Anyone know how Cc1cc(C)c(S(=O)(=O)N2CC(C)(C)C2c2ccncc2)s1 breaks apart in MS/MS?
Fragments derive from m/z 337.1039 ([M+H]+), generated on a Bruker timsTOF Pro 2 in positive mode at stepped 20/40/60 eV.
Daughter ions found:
(79.043 195) <C5H5N+> / (105.046 286) <C6H5N2+> / (120.081 41) <C8H10N+> / (134.097 80) <C9H12N+> / (147.092 76) <C9H11N2+> / (161.108 280) <C10H13N2+> / (281.042 215) <C12H13N2O2S2+> / (337.105 1000) <C16H21N2O2S2+>
Ion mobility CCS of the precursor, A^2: 181.0
